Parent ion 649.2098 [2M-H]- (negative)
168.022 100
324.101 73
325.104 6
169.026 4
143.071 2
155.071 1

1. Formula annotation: C16H20ClNO4
2. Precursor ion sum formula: C32H39Cl2N2O8-
3. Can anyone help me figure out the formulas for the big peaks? 324.101 C16H19ClNO4-; 168.022 C8H7ClNO-
4. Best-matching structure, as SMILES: Cc1cc(Cl)cc(C(=O)NCC(C(=O)O)C2CCOCC2)c1
5. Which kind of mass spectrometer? Bruker timsTOF Pro 2
6. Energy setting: 60 eV
7. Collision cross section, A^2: 244.2
